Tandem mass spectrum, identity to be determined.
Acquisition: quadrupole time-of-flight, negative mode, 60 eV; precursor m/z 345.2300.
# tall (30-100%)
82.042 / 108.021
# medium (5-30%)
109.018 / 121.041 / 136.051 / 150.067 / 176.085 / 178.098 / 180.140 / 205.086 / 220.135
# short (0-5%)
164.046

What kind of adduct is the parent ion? [M-H]-. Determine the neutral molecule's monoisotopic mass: 346.2369. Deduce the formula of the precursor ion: C19H29N4O2-. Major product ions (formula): 136.051 C6H6N3O-; 108.021 C4H2N3O-; 82.042 C3H4N3-. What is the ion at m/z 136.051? C6H6N3O-. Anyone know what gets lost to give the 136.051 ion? C13H23NO. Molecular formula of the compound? C19H30N4O2. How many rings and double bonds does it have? 7. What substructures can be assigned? amide, lactam, pyrazole. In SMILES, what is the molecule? CC1CCCC(N2CC(C(=O)Nc3ccnn3C(C)C)CC2=O)C1C.
